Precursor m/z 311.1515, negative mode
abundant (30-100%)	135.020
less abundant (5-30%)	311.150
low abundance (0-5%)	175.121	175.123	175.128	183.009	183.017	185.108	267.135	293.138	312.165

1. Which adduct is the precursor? [M-H]-
2. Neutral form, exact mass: 312.1586
3. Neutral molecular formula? C17H20N4O2
4. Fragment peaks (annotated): 135.020 C6H3N2O2-
5. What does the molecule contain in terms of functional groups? amide; pyridine
6. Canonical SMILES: O=C(Nc1cnccc1O)c1ccc(N2CCCCCC2)nc1
7. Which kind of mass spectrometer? Bruker timsTOF Pro 2
8. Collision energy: 40 eV
9. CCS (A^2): 182.9
